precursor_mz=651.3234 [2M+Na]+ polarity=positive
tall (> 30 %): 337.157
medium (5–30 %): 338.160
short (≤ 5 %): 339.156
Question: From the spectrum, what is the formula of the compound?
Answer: C15H26N2O3S
Question: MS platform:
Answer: Bruker timsTOF Pro 2
Question: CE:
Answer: 40 eV
Question: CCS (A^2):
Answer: 256.2
